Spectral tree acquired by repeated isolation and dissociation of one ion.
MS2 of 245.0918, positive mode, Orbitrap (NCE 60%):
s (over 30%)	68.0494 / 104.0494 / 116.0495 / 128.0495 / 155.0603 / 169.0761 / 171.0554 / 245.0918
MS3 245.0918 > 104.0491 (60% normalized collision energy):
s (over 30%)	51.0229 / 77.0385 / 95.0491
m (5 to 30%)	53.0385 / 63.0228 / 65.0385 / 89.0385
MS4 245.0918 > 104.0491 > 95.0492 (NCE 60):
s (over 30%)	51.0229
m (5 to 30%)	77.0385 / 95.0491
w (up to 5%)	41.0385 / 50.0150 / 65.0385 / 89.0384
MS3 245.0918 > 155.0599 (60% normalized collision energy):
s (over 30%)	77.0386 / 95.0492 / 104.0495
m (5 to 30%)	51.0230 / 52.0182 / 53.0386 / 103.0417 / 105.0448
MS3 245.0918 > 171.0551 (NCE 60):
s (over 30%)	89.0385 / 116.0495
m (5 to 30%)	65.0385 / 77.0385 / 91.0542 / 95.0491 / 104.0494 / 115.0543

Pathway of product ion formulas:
C13H13N2O3+ -(C3H6O3)-> C10H7N2+
C13H13N2O3+ -(C3H6O2)-> C10H7N2O+
How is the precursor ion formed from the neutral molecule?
[M+H]+
Write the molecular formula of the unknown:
C13H12N2O3
Structure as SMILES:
O=C(O)c1nc(-c2ccccc2)n2c1COCC2
